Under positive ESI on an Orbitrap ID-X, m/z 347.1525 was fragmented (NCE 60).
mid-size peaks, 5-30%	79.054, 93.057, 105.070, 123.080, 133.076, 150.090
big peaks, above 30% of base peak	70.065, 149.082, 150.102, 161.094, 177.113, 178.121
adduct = [M+H]+
precursor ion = C17H23N4O2S+
diagnostic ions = 70.065 = pyrrolinium (proline/pyrrolidine immonium)
formula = C17H22N4O2S
rdbe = 9
smiles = CCc1ccc(S(=O)(=O)NCc2nccc(N3CCCC3)n2)cc1
